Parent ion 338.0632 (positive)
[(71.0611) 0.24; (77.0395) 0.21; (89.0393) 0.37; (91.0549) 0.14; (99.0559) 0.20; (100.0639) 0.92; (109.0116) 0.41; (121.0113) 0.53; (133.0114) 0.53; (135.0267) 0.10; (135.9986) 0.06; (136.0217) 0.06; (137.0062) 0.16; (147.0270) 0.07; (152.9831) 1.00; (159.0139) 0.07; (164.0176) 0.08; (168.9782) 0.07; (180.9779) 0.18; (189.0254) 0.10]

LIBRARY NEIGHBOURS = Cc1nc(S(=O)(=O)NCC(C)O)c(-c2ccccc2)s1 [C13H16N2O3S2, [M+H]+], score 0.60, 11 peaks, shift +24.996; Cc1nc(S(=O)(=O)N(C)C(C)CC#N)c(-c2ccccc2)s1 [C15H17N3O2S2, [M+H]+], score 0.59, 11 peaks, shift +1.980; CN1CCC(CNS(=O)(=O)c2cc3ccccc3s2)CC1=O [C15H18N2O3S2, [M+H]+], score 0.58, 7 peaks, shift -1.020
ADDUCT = [M+H]+
FORMULA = C14H15N3O3S2
RDBE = 9
SMILES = Cc1nc(S(=O)(=O)N2CCNC(=O)C2)c(-c2ccccc2)s1
INSTRUMENT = Bruker timsTOF Pro 2
COLLISION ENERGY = 60 eV
CCS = 166.6
